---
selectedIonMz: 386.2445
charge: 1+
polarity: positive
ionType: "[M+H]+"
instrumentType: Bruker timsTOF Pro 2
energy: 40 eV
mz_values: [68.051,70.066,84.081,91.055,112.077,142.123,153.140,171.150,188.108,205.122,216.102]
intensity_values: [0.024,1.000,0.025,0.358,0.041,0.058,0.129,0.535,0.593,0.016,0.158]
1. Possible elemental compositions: C22H31N3O3 (+1.8 ppm), C12H32FN9O2S (-3.0 ppm), C14H36ClN7OS (-4.8 ppm), C17H37FNO5P (-5.5 ppm), C19H33ClFN5 (-9.4 ppm); 45 CHNOPSFCl formulas within 10 ppm
2. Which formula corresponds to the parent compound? C22H31N3O3
3. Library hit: 1-[1-(2-phenylacetyl)pyrrolidine-2-carbonyl]-N-propylpiperidine-3-carboxamide
4. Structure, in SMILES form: O=C(C1CCCN1C(=O)Cc1ccccc1)N1CCCC(C(=O)NCCC)C1
